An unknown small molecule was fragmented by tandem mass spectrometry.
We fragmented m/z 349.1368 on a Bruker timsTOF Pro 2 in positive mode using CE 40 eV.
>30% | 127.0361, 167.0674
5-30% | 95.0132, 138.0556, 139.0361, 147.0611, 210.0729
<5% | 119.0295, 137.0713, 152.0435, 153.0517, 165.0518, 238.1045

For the [M+H]+ case the neutral comes to 349.1368 - 1.0073 = 348.1295 Da.
Entry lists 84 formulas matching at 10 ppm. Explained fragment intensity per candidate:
C13H16N8O4 +0.2 ppm, 100%
C15H19F3N2O4 -0.5 ppm, 100%
C18H18F2N2O3 +2.8 ppm, 100%
C10H17FN8O5 -3.1 ppm, 100%
On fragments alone C18H18F2N2O3 and C13H16N8O4 are a draw. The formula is C18H18F2N2O3 (+2.8 ppm, RDBE 10).
Fragment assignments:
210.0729 C11H10F2NO+, loss of C7H9NO2
167.0674 C10H9F2+, loss of C8H10N2O3
139.0361 C8H5F2+, loss of C10H14N2O3
137.0713 C7H9N2O+, loss of C11H10F2O2
127.0361 C7H5F2+, loss of C11H14N2O3
95.0132 C5H3O2+, loss of C13H16F2N2O
Substructure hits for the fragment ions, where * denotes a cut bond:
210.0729 *NC(=O)C1(c2ccc(F)cc2F)CCC1
167.0674 *C1(c2ccc(F)cc2F)CCC1
137.0713 *NCCNC(=O)C1(*)CCC1
95.0132 *C(=O)c1ccco1
ID: O=C(NCCNC(=O)C1(c2ccc(F)cc2F)CCC1)c1ccco1  FORMULA: C18H18F2N2O3
